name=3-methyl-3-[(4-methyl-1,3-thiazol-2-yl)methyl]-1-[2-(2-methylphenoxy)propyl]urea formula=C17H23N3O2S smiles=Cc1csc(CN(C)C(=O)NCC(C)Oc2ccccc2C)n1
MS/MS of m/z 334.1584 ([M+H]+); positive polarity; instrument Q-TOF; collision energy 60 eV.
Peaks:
m/z=100.0218 | h=100 | label=C4H6NS+; m/z=112.0219 | h=59 | label=C5H6NS+; m/z=72.0029 | h=17; m/z=73.0106 | h=8; m/z=70.9949 | h=7; m/z=85.0107 | h=5; m/z=68.0496 | h=4 | label=C4H6N+
